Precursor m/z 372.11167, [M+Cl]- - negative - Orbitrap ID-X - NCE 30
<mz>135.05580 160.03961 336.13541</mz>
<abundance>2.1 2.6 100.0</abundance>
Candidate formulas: C9H17F2N9O3 (+0.1 ppm), C19H19N3O3 (-1.1 ppm), C14H20ClN7O (+1.4 ppm), C19H22ClF2N (+4.1 ppm), C16H20FN3O4 (-4.5 ppm); 24 CHNOPSFCl formulas within 5 ppm. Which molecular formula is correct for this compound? C19H19N3O3. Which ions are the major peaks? 336.13541 C19H18N3O3-. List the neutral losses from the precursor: ClH (hydrogen chloride) to 336.13541. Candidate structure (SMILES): Cc1ccc(C(=O)NCCCNc2cc(=O)oc3ccccc23)cn1.
